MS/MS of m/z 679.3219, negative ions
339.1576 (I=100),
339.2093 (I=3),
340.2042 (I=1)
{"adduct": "[2M-H]-", "formula": "C17H20N6O2", "fragments": "339.1576 C17H19N6O2-", "instrument": "Bruker timsTOF Pro 2", "collision_energy": "stepped 20/40/60 eV"}
